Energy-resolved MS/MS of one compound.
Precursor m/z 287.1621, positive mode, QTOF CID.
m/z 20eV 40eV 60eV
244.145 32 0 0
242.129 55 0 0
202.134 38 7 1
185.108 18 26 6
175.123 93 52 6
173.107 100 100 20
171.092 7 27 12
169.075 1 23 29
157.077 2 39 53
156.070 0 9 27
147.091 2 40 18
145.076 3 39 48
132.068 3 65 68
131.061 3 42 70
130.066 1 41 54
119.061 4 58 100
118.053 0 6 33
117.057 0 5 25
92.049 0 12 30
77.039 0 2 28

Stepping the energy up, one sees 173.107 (C11H13N2+) lose its lead to 119.061 (C7H7N2+).
- Which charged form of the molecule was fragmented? [M+H]+
- What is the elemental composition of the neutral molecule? C14H18N6O
- Can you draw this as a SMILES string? O=C(Cn1cnnn1)Nc1ccccc1N1CCCCC1
